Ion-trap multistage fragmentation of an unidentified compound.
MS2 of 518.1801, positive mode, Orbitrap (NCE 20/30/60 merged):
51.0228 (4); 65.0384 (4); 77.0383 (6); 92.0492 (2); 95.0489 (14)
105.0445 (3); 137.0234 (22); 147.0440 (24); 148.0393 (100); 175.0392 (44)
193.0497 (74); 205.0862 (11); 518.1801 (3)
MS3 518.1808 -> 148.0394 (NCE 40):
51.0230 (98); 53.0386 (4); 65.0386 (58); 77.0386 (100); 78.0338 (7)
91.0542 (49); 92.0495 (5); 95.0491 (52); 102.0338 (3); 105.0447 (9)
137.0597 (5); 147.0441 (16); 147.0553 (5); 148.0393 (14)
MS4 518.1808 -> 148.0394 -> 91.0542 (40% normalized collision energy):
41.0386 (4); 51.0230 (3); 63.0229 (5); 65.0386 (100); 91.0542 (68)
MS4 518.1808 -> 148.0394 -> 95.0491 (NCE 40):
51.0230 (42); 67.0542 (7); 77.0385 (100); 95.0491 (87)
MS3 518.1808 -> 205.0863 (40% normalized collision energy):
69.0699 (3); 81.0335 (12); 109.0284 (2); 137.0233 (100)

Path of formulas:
C29H28NO8+ -(C21H22O6)-> C8H6NO2+
C29H28NO8+ -(C17H15NO5)-> C12H13O3+
{"adduct": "[M+H]+", "formula": "C29H27NO8", "smiles": "O=C(O)CCc1cc(C(=O)c2ccc(OC3CCCC3)cc2O)ccc1OCc1ccc2c(=O)[nH]oc2c1"}
